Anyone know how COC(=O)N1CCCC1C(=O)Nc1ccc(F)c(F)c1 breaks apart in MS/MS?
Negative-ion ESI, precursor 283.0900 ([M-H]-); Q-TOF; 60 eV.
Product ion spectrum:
88.0187	185	C6H2N-
108.0248	111	C6H3FN-
113.0211	157	C6H3F2-
128.0320	999	C6H4F2N-
134.0047	64	C7HFNO-
139.0516	474	C6H7N2O2-
151.0367	43
154.0116	376	C7H2F2NO-
167.0200	37	C8H3F2NO-
178.0475	481	C10H6F2N-
180.0269	128	C9H4F2NO-
223.0324	74	C10H5F2N2O2-
